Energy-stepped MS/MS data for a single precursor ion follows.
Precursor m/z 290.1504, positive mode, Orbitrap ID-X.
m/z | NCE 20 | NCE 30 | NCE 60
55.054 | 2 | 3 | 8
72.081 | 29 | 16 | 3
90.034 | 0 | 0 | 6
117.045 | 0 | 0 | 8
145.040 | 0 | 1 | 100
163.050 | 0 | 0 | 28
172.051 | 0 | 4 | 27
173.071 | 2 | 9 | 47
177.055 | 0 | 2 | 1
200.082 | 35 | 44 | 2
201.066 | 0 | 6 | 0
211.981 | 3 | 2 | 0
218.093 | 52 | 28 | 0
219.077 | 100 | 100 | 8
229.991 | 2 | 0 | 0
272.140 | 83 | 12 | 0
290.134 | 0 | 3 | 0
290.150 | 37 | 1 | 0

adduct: [M+H]+
fragments: 272.140 C15H18N3O2+; 218.093 C11H12N3O2+; 200.082 C11H10N3O+; 173.071 C10H9N2O+; 172.051 C9H6N3O+; 145.040 C8H5N2O+; 72.081 C4H10N+
formula: C15H19N3O3
smiles: CCn1nc(C(=O)NC(C)(C)CO)c(=O)c2ccccc21
